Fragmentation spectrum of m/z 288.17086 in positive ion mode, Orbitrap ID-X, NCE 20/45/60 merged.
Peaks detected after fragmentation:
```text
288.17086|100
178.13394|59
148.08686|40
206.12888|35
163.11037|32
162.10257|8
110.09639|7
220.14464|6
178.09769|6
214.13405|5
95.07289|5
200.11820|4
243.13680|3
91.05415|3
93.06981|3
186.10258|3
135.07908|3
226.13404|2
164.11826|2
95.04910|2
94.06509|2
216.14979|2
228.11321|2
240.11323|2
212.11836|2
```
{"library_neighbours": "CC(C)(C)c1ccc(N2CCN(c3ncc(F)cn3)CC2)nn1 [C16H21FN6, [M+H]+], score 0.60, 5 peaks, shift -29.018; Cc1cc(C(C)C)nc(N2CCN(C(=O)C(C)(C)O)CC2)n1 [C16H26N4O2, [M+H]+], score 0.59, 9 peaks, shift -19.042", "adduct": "[M+H]+", "formula": "C16H21N3O2", "rdbe": "8", "groups": "morpholine, furan, pyrimidine", "smiles": "c1ccc(C2CN(c3nccc(C(C)(C)C)n3)CCO2)o1"}
